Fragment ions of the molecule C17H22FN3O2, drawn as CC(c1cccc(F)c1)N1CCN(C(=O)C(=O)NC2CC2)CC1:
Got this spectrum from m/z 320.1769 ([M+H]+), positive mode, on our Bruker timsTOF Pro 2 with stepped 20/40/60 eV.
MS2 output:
123.0610[100]|198.1243[76]|103.0547[69]|113.0714[54]|77.0387[23]|320.1771[18]|87.0917[12]|155.0820[7]|133.0762[6]|85.0760[5]|127.0869[5]|70.0655[5]
